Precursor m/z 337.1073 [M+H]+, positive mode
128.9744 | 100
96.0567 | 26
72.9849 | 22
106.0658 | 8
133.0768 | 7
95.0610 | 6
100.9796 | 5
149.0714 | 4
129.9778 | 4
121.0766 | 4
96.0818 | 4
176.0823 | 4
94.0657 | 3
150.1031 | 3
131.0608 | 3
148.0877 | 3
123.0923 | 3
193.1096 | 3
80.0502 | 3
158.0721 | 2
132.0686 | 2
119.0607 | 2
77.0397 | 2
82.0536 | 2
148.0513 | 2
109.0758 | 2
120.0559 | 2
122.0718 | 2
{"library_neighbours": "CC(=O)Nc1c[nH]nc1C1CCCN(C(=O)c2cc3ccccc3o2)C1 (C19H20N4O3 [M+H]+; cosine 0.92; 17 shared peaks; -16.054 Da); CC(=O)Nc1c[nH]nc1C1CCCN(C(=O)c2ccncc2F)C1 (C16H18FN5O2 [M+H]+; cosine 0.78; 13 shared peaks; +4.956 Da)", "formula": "C15H17ClN4O3", "smiles": "CC(=O)Nc1c[nH]nc1C1CCCN(C(=O)c2ccc(Cl)o2)C1", "name": "N-{3-[1-(5-chlorofuran-2-carbonyl)piperidin-3-yl]-1H-pyrazol-4-yl}acetamide", "instrument": "Bruker timsTOF Pro 2", "collision_energy": "60 eV", "ccs": "174.5"}
